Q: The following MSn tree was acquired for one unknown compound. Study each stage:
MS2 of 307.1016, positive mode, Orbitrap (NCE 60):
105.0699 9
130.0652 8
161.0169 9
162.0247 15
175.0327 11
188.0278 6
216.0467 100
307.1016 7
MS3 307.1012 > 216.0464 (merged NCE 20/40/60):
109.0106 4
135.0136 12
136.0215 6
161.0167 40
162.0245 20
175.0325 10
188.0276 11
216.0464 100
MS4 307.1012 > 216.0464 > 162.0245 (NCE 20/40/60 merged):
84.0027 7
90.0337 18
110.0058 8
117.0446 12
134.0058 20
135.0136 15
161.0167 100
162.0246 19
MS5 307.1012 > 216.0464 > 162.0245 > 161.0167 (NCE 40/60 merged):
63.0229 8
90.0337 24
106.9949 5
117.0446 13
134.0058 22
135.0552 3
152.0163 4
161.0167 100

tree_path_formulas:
C17H15N4S+ -(C7H7)-> C10H8N4S+ -(C2H2N2)-> C8H6N2S+ -(H)-> C8H5N2S+
Which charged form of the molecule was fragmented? [M+H]+
Anyone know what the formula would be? C17H14N4S
What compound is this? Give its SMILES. c1ccc(CCc2nc3nccc(-c4ccsc4)n3n2)cc1
What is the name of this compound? EiM08-30574
